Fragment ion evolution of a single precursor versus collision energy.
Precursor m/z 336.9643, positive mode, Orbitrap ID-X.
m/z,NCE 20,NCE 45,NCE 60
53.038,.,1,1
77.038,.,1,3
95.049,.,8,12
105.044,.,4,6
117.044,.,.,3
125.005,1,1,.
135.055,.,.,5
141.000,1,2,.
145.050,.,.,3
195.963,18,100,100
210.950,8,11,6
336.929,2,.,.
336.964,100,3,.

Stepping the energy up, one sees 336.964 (C13H10BrN2O2S+) lose its lead to 195.963 (C7H5BrN2+).
ADDUCT: [M+H]+
FRAGMENTS: 195.963 C7H5BrN2+
FORMULA: C13H9BrN2O2S
SMILES: O=S(=O)(c1ccccc1)n1ccc2cc(Br)cnc21
